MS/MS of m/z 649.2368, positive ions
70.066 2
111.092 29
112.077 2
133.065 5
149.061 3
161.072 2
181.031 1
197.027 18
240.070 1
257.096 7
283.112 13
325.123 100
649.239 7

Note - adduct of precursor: [2M+H]+. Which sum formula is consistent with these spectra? C15H20N2O4S. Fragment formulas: 197.027 C9H9O3S+, 133.065 C9H9O+, 111.092 C6H11N2+. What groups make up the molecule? lactam, sulfonamide, benzene ring. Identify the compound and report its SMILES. CC1CC(=O)NCCN1S(=O)(=O)c1ccc2c(c1)CCCO2. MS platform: Bruker timsTOF Pro 2. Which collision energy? stepped 20/40/60 eV. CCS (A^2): 247.9.
